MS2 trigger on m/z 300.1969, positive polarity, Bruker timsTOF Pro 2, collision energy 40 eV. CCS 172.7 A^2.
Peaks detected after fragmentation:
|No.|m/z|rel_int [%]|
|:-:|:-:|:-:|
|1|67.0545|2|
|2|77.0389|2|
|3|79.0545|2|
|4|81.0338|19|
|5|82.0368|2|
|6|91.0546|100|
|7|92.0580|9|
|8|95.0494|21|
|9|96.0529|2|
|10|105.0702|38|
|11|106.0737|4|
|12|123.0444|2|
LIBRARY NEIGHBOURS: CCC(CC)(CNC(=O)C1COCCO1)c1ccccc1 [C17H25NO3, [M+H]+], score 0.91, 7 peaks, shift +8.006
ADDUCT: [M+H]+
NEUTRAL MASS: 299.1885
FORMULA: C19H25NO2
SMILES: CC(C)C(CNC(=O)CCc1ccoc1)Cc1ccccc1
